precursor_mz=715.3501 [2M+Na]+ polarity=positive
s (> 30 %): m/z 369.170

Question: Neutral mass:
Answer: 346.1794
Question: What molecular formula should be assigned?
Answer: C21H22N4O
Question: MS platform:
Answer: Bruker timsTOF Pro 2
Question: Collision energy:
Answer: 20 eV
Question: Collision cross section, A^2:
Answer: 264.9
